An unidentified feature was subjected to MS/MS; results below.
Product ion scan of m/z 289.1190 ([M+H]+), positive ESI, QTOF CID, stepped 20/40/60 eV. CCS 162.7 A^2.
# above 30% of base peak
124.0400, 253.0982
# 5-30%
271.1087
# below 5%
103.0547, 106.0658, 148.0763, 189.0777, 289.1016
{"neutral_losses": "H2O (water) to 271.1087; H4O2 (two waters) to 253.0982", "formula": "C15H16N2O4", "smiles": "CCc1ocnc1C(=O)Nc1cccc(CCC(=O)O)c1"}
